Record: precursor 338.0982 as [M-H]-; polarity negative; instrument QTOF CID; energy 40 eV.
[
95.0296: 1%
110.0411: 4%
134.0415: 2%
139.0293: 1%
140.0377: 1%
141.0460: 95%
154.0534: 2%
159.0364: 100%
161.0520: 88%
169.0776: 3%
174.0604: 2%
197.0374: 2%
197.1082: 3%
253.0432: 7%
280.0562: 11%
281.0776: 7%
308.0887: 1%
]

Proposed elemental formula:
C15H18FN3O3S
Product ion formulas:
280.0562 C12H11FN3O2S-; 161.0520 C9H6FN2-; 159.0364 C9H4FN2-; 141.0460 C9H5N2-
Write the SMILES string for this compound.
c1nn(-c2ccccc2F)cc1S(=O)(=O)NC1(CCO)CCC1
